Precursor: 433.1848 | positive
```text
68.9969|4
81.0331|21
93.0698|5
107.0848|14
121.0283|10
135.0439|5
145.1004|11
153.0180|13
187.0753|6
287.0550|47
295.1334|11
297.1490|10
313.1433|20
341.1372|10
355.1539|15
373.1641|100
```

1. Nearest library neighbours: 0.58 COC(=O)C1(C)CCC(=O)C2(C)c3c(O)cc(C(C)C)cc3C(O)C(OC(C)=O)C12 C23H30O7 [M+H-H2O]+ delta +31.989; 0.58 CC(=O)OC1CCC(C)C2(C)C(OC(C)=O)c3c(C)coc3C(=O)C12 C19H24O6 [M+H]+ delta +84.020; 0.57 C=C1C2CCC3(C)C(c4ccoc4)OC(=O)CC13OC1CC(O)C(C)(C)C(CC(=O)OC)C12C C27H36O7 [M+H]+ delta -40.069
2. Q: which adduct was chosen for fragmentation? [M+H]+
3. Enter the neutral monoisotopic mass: 432.1784
4. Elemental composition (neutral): C23H28O8
5. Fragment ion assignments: 373.1641 C21H25O6+; 355.1539 C21H23O5+; 313.1433 C19H21O4+; 107.0848 C8H11+; 81.0331 C5H5O+
6. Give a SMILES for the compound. COC(=O)C1CC(OC(C)=O)C(=O)C2C1(C)CCC1C(=O)OC(c3ccoc3)CC12C
7. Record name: Salvinorin A
8. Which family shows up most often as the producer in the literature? Lamiaceae
9. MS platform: Orbitrap ID-X, MSn scans merged into one pseudo-MS2
10. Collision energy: NCE 15/20/40/60 merged
